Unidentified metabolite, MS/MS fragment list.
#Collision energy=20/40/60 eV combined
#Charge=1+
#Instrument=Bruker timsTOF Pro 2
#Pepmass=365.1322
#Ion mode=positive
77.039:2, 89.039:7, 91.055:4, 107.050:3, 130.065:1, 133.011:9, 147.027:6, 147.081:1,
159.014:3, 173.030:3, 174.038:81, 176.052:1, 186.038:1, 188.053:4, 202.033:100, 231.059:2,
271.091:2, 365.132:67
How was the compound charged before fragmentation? [M+H]+. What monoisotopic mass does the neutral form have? 364.1245. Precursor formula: C21H21N2O2S+. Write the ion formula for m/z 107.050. C7H7O+. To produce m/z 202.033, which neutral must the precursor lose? C10H13NO. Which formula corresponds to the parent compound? C21H20N2O2S. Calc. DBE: 13. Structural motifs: amide; benzene ring; thiazole. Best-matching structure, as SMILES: Cc1nc(-c2cccc(C(=O)N3CC(COc4ccccc4)C3)c2)cs1.
